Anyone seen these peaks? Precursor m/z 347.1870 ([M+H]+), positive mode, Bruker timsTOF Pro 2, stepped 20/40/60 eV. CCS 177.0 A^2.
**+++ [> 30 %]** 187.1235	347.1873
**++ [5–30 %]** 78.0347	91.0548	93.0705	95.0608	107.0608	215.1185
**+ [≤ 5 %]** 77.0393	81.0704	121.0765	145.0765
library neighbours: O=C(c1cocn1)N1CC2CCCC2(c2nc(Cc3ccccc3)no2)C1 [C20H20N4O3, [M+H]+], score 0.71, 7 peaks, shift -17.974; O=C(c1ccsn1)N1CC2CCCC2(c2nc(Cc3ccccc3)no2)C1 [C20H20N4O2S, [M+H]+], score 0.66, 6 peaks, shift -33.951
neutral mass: 346.1794
formula: C21H22N4O
fragments: 187.1235 C12H15N2+, 107.0608 C6H7N2+, 95.0608 C5H7N2+, 91.0548 C7H7+, 78.0347 C5H4N+
smiles: c1ccc(Cc2noc(C34CCCC3CN(c3ccccn3)C4)n2)cc1
